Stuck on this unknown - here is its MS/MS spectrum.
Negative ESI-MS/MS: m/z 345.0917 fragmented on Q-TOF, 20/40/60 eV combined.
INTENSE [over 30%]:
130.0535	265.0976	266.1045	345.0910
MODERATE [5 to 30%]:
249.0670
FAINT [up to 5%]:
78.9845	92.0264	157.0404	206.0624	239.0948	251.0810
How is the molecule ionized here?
[M-H]-
Interpreted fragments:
265.0976 C16H13N2O2-, 251.0810 C15H11N2O2-, 249.0670 C15H9N2O2-, 157.0404 C9H5N2O-, 130.0535 C8H6N2-
Precursor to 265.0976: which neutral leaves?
CH4O2S
Molecular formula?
C17H18N2O4S
In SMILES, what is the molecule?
COc1ccc(C(=O)Nc2cccc3c2CCN3S(C)(=O)=O)cc1
